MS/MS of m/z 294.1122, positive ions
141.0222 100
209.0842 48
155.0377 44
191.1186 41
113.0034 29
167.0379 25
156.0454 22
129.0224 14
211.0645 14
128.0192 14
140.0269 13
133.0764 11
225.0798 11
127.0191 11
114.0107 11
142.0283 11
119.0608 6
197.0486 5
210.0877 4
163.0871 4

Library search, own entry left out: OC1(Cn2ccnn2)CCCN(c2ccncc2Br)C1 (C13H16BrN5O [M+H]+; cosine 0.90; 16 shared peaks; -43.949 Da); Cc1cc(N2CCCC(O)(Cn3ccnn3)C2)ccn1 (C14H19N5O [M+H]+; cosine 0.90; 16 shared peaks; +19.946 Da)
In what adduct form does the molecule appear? [M+H]+
Predicted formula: C13H16ClN5O
Major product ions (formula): 211.0645 C10H12ClN2O+; 209.0842 C11H14ClN2+; 191.1186 C11H15N2O+; 167.0379 C8H8ClN2+; 156.0454 C10H6NO+; 155.0377 C7H8ClN2+; 141.0222 C6H6ClN2+; 129.0224 C5H6ClN2+
Proposed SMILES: Clc1cnccc1N1CCCC(O)(Cn2ccnn2)C1
Instrument: Bruker timsTOF Pro 2
CE: 40 eV
Collision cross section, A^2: 160.5
